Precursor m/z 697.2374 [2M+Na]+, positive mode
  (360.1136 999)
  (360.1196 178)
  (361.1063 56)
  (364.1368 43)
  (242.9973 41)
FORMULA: C16H17F2N3O3
INSTRUMENT: Bruker timsTOF Pro 2
COLLISION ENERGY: 40 eV
CCS: 240.3
